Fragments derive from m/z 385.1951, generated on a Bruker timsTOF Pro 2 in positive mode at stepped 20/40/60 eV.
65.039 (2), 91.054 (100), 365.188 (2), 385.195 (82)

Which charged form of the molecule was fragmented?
[M+H]+
Top-ranked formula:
C20H22F2N6
Inferred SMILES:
n12nc(N3CC4CCN(Cc5ccccc5)CC4C3)ccc1nnc2C(F)F
